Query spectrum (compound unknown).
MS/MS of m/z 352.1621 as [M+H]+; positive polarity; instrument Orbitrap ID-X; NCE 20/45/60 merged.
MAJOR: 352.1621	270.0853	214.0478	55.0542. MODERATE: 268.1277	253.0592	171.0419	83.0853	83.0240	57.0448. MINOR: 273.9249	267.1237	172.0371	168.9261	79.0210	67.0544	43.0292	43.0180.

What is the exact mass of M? 351.1558
Parent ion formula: C18H21F3N3O+
Fragmentation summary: 270.0853 C12H11F3N3O+, 253.0592 C12H8F3N2O+, 83.0853 C6H11+, 55.0542 C4H7+
Suggest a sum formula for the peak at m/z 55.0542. C4H7+
Loss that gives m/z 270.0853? C6H10
State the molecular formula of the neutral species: C18H20F3N3O
Note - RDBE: 9
Functional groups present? methoxy; aniline nitrogen; benzene ring; pyrimidine; trifluoromethyl
Proposed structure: COc1cc(-c2ccc(C(F)(F)F)cc2)nc(NC2CCCCC2)n1
